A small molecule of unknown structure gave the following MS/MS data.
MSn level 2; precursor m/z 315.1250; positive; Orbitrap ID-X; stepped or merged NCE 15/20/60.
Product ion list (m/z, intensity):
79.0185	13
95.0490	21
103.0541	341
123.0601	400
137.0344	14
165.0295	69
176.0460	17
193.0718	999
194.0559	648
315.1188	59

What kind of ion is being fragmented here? [M+H]+
Neutral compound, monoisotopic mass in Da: 314.1179
What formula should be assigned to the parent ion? C16H16FN4O2+
Write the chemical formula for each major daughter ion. 193.0718 C8H9N4O2+, 123.0601 C8H8F+, 103.0541 C8H7+
Peak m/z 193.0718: C8H9N4O2+
Which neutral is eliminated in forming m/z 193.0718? C8H7F
Top-ranked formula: C16H15FN4O2
How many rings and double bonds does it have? 11
functional_groups: amide; methoxy; benzene ring; imidazole; aryl fluoride
Connectivity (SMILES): COc1ccc2nc(C(=O)NC(C)c3ccc(F)cc3)cn2n1
